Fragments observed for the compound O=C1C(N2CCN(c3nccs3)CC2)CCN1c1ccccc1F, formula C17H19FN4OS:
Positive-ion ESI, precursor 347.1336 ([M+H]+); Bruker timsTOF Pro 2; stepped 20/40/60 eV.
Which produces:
30-100%: m/z 124.0563, 127.0330, 196.0911, 347.1343
5-30%: m/z 77.0385, 96.0812, 100.0219, 101.0173, 153.0489, 221.1091
0-5%: m/z 70.0653, 86.0058, 122.0405, 129.0297, 178.0670, 191.0985
CCS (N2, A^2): 174.9
